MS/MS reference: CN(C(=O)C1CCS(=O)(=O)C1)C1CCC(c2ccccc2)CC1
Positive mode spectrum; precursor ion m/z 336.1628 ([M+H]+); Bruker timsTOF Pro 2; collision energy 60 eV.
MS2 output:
(79.055,3)(C6H7+) (81.070,4)(C6H9+) (91.055,100)(C7H7+) (105.070,3)(C8H9+)
(115.055,7)(C9H7+) (117.071,10)(C9H9+) (129.001,4)(C5H5O2S+) (147.012,3)(C5H7O3S+)
Ion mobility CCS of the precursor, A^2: 184.7
